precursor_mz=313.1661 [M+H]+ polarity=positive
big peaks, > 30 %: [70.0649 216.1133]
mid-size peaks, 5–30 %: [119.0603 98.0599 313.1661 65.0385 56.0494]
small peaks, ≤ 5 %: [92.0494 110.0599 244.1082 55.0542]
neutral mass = 312.1586
candidate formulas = C17H20N4O2 (+0.6 ppm), C12H23F3N4S (-2.3 ppm), C14H24ClF3N2 (+2.6 ppm), C16H24O6 (+4.9 ppm); 16 CHNOPSFCl formulas within 5 ppm
formula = C17H20N4O2
smiles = CCc1cc(=O)nc(-c2cccc(NC(=O)C3CCCN3)c2)[nH]1
instrument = Orbitrap ID-X, MSn scans merged into one pseudo-MS2
collision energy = NCE 20/30/40/60 merged
